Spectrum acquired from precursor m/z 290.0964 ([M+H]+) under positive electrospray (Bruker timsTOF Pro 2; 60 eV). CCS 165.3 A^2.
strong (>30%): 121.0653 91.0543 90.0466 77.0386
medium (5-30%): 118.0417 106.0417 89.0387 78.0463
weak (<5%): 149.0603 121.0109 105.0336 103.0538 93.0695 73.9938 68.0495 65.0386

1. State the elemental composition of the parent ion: C14H16N3O2S+
2. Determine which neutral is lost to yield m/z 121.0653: C6H7N3OS
3. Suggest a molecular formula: C14H15N3O2S
4. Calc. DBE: 9
5. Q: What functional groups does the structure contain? ester; methoxy; thioether; benzene ring
6. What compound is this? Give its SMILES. COC(=O)c1ccc(CSc2nnc(C3CC3)[nH]2)cc1
